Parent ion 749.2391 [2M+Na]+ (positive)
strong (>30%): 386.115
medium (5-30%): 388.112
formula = C17H21N3O4S
instrument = Bruker timsTOF Pro 2
collision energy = 20 eV
ccs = 255.4
